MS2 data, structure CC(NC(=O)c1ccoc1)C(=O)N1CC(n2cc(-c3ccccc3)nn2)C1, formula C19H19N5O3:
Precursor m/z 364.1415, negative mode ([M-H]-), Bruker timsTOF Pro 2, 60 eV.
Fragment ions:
ProductMz	117.0464	116.0510	144.0571	89.0399	136.0420
Abundance	1.00	0.90	0.79	0.28	0.03
